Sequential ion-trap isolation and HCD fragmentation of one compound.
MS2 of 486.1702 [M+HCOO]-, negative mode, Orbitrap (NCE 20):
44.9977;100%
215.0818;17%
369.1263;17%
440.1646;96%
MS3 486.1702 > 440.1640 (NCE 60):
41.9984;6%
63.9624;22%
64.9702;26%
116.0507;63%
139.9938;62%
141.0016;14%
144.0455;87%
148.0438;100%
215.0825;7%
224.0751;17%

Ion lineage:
C24H28N3O6S- -(CH2O2)-> C23H26N3O4S-
Formula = C23H27N3O4S
Smiles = CCNC(=O)C1Cc2ccccc2N1C(=O)c1ccc(S(=O)(=O)N2CCCCC2)cc1
